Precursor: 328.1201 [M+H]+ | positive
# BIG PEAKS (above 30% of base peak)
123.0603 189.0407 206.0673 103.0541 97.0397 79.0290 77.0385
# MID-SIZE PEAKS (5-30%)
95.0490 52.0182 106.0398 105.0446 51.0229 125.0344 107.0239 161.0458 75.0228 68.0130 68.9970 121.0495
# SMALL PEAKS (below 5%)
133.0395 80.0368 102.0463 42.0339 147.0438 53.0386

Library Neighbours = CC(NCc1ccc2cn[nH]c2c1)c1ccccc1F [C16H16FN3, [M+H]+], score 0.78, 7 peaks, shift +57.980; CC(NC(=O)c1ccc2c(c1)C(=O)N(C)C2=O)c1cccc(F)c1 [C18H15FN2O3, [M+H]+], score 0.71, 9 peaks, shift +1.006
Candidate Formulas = C16H22FNOS2 (+0.4 ppm), C16H14FN5O2 (-1.0 ppm), C10H19ClF5N3O (-2.6 ppm), C13H23F2NO2S2 (-3.1 ppm), C10H20Cl2FN7 (-4.0 ppm); 25 CHNOPSFCl formulas within 5 ppm
Formula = C16H14FN5O2
Fragments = 206.0673 C8H8N5O2+; 189.0407 C8H5N4O2+; 123.0603 C8H8F+; 103.0541 C8H7+; 79.0290 C4H3N2+
Diagnostic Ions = 77.0385 = phenyl
Rdbe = 12
Smiles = CC(NC(=O)Cc1nnc(-c2cnccn2)o1)c1ccc(F)cc1
Name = N-[1-(4-FLUOROPHENYL)ETHYL]-2-[5-(PYRAZIN-2-YL)-1,3,4-OXADIAZOL-2-YL]ACETAMIDE
Instrument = Orbitrap ID-X, MSn scans merged into one pseudo-MS2
Collision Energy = merged NCE 15/20/40/60
